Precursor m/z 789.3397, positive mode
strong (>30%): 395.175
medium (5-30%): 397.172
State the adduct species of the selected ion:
[2M+H]+
Q: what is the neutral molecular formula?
C20H27ClN2O4
Which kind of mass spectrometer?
Bruker timsTOF Pro 2
CE:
20 eV
CCS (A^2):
276.8
